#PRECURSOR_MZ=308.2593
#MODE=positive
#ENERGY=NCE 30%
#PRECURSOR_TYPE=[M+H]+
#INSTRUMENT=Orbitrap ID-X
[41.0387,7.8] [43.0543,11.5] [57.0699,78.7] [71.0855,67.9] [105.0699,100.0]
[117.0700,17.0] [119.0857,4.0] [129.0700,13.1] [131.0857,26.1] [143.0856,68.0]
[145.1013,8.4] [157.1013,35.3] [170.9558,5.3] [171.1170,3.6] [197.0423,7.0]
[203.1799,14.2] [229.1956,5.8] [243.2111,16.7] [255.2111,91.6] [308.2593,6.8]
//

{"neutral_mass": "307.2511", "precursor_ion": "C19H34NO2+", "fragments": "255.2111 C19H27+; 157.1013 C12H13+; 143.0856 C11H11+; 131.0857 C10H11+; 117.0700 C9H9+; 105.0699 C8H9+; 71.0855 C5H11+; 57.0699 C4H9+", "diagnostic_ions": "57.0699 = butyl cation", "formula": "C19H33NO2", "rdbe": "4", "class": "Organonitrogen compounds / Amines", "groups": "alcohol, primary amine, benzene ring, long alkyl chain", "name": "Fingolimod", "smiles": "CCCCCCCCc1ccc(CCC(N)(CO)CO)cc1"}
